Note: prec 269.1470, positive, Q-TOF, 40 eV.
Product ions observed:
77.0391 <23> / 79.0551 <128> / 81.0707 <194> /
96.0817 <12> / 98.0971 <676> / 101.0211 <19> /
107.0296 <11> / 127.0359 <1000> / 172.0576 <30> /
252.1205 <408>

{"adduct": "[M+H]+", "neutral_mass": "268.1387", "precursor_ion": "C14H19F2N2O+", "fragments": "252.1205 C14H16F2NO+, 127.0359 C7H5F2+, 98.0971 C6H12N+, 81.0707 C6H9+", "neutral_losses": "H3N (ammonia) to 252.1205", "diagnostic_ions": "77.0391 = phenyl", "formula": "C14H18F2N2O", "rdbe": "6", "groups": "amide; primary amine; benzene ring; piperidine; aryl fluoride", "smiles": "C1CCCC(CN)N1C(=O)Cc1ccc(F)cc1F", "name": "1-[2-(aminomethyl)piperidin-1-yl]-2-(2,4-difluorophenyl)ethan-1-one"}
